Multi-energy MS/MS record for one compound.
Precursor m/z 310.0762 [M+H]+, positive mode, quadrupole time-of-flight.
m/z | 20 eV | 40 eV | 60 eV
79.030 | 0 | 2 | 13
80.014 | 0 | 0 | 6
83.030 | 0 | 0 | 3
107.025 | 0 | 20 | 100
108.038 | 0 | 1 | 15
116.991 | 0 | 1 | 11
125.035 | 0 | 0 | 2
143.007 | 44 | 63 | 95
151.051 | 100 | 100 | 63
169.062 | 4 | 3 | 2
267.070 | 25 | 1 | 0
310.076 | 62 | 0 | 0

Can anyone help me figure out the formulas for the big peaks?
151.051 C7H7N2O2+, 143.007 C7H5ClF+, 108.038 C7H5F+
Which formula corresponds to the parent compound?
C14H13ClFN3O2
Structure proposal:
O=C(NCc1ccc(F)c(Cl)c1)c1cn2c(n1)COCC2
